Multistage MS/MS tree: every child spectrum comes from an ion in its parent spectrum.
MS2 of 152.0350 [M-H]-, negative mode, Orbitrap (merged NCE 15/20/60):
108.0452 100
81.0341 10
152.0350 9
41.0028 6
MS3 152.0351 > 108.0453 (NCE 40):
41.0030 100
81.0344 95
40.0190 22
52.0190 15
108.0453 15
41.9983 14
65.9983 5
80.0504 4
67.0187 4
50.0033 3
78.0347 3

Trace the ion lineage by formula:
C7H6NO3- -(CO2)-> C6H6NO-
- Which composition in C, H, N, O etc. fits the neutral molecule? C7H7NO3
- Give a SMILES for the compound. O=C(O)c1ocnc1C1CC1
